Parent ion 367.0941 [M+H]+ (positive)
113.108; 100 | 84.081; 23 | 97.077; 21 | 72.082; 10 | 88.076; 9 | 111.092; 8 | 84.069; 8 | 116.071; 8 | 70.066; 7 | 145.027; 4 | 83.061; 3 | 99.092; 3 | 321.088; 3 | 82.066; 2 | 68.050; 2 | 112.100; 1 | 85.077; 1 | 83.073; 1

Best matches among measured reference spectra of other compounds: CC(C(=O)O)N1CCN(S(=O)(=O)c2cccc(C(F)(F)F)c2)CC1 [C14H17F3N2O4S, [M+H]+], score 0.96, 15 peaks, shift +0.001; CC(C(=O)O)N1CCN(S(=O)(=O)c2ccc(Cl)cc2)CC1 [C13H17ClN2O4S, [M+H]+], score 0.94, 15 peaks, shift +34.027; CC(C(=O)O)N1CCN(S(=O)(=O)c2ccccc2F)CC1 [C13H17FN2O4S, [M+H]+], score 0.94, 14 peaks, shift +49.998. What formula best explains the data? C14H17F3N2O4S. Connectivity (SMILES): CC(C(=O)O)N1CCN(S(=O)(=O)c2ccc(C(F)(F)F)cc2)CC1. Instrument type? Bruker timsTOF Pro 2. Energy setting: 60 eV. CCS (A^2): 180.5.
